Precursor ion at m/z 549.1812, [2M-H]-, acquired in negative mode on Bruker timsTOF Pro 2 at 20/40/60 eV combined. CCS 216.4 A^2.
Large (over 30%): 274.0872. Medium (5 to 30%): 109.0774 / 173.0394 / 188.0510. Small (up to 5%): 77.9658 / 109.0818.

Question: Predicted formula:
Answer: C10H17N3O4S
Question: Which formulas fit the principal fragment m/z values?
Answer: 109.0774 C6H9N2-; 77.9658 NO2S-
Question: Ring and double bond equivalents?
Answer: 4
Question: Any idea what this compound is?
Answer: 2-methyl-2-[1-(propan-2-yl)-1H-pyrazole-4-sulfonamido]propanoic acid
Question: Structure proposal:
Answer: CC(C)n1cc(S(=O)(=O)NC(C)(C)C(=O)O)cn1
